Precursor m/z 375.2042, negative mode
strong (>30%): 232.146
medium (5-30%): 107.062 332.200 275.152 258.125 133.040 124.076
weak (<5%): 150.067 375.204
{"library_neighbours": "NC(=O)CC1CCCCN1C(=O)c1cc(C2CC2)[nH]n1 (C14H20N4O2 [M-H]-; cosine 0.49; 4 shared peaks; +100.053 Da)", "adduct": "[M-H]-", "candidate_formulas": "C19H28N4O4 (+1.1 ppm), C14H31F3N4O2S (-1.3 ppm), C22H27F3N2 (-3.1 ppm), C15H24N10O2 (+8.3 ppm), C15H30FN6O2P (-9.9 ppm); 44 CHNOPSFCl formulas within 10 ppm", "formula": "C19H28N4O4", "smiles": "CC1C(C(=O)Nc2cccc(NC(N)=O)c2)CCCN1C(=O)OC(C)(C)C", "name": "tert-butyl (2R,3R)-3-{[3-(carbamoylamino)phenyl]carbamoyl}-2-methylpiperidine-1-carboxylate", "instrument": "Bruker timsTOF Pro 2", "collision_energy": "40 eV", "ccs": "201.9"}
